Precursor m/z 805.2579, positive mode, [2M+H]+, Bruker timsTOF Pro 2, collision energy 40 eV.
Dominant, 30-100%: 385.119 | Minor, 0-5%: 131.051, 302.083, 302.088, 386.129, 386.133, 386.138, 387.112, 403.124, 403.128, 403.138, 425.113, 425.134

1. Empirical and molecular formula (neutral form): C20H22N2O5S
2. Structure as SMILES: C1CCCN1S(=O)(=O)c1cccc(C(=O)NCCc2ccc(C(=O)O)cc2)c1
